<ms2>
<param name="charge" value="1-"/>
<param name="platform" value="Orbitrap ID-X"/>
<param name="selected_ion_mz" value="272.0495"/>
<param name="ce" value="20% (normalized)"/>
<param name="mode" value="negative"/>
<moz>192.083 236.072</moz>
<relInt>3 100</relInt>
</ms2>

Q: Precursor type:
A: [M+Cl]-
Q: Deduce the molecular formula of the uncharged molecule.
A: C12H12FNO3
Q: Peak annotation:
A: 236.072 C12H11FNO3-
Q: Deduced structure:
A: c1ccc(CN2CC(C(=O)O)CC2=O)cc1F
